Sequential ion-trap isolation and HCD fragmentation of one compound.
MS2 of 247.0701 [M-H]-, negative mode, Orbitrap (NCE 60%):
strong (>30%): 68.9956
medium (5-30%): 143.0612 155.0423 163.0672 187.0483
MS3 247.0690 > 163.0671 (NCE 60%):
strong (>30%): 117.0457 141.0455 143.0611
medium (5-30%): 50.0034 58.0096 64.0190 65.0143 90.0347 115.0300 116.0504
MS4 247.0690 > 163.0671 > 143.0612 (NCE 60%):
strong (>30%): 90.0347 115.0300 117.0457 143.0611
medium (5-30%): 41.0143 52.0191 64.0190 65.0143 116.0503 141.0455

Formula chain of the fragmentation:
C10H10F3N2O2- -(CH2F2O2)-> C9H8FN2- -(FH)-> C9H7N2-
{"formula": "C10H11F3N2O2", "smiles": "O=C(O)Cn1nc(C(F)(F)F)c2c1CCCC2"}
